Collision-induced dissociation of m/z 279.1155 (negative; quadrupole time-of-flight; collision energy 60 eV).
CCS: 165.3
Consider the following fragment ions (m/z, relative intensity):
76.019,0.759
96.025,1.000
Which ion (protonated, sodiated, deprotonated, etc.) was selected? [M-H]-. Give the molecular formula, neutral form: C14H17FN2O3. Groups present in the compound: carboxylic acid, amide, pyridine, aryl fluoride. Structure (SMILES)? O=C(O)CC1CCCN(C(=O)c2ccncc2F)CC1. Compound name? 2-[1-(3-fluoropyridine-4-carbonyl)azepan-4-yl]acetic acid.
